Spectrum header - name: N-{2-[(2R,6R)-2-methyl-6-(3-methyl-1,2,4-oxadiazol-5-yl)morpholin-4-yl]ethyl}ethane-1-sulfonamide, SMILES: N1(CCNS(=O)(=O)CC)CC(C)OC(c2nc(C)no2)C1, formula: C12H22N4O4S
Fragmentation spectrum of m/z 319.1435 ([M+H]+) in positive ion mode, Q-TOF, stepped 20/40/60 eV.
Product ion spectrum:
(319.1447, 1000)
(136.0431, 183)
(205.1010, 151)
(235.1118, 146)
(112.0762, 105)
(210.1241, 79)
(126.0918, 42)
(98.0969, 35)
(100.0763, 25)
(177.0696, 25)
(207.1167, 24)
